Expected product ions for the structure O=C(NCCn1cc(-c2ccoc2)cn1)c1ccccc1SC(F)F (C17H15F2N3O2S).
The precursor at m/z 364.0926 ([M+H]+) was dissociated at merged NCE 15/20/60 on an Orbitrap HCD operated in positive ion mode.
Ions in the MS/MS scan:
s (30-100%): 161.0708, 162.0008, 324.0798. m (5-30%): 106.0651, 132.0681, 133.0760, 137.0056, 162.0371, 190.0320, 210.0384, 230.0445, 364.0916.
